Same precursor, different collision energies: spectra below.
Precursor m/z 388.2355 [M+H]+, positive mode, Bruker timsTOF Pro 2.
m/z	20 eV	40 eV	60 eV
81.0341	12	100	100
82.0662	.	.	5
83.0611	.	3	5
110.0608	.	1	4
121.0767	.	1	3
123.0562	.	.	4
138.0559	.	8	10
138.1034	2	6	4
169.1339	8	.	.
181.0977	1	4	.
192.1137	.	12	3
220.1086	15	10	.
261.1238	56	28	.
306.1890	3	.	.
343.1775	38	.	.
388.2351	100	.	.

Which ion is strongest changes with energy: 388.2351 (C20H30N5O3+) at the low end, 81.0341 (C5H5O+) at the high end.
- Label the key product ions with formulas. 343.1775 C18H23N4O3+, 261.1238 C14H17N2O3+, 220.1086 C11H14N3O2+, 192.1137 C10H14N3O+, 138.0559 C7H8NO2+, 81.0341 C5H5O+
- Composition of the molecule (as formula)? C20H29N5O3
- Proposed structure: CCN1C(=O)CC(C(=O)N(CCN(C)C)Cc2ccco2)C1c1nccn1C
